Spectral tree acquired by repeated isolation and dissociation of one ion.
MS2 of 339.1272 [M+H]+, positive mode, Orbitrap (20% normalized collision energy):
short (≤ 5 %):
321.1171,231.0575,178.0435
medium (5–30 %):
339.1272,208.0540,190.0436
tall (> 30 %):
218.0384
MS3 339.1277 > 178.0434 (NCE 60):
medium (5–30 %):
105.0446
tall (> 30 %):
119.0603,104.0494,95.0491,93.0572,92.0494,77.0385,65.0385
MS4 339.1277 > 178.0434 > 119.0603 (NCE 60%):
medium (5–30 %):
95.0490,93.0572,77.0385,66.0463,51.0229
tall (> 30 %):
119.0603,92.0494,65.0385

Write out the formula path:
C18H19N4OS+ -(C10H11NO)-> C8H8N3S+ -(CHNS)-> C7H7N2+
FORMULA: C18H18N4OS
SMILES: CCc1cccc(NC(=O)CSc2ncnn2-c2ccccc2)c1
